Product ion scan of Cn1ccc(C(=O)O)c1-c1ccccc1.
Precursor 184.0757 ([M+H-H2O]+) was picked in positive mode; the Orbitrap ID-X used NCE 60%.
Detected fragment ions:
m/z (Th)	53.038	78.034	115.054	128.062	141.057	145.065	154.065
height	11.9	10.9	100.0	80.6	11.8	15.0	33.8
assignment	-	C5H4N+	-	-	C10H7N+	-	C11H8N+
